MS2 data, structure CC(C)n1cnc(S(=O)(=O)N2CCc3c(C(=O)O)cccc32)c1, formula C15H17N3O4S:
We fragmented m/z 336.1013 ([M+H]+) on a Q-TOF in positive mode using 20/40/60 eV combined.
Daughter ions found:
mz: 91.0547 111.0922 116.0499 117.0577 118.0655 144.0447 146.0604 162.0553 163.0633 175.0539 318.0911 336.1018
norm. int.: 56 42 62 131 491 277 46 237 1000 38 194 202
ann: [C7H7+] [C6H11N2+] [C8H6N+] [C8H7N+] [C8H8N+] [C9H6NO+] [C9H8NO+] [C9H8NO2+] [C9H9NO2+] - [C15H16N3O3S+] [C15H18N3O4S+]
CCS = 174.8
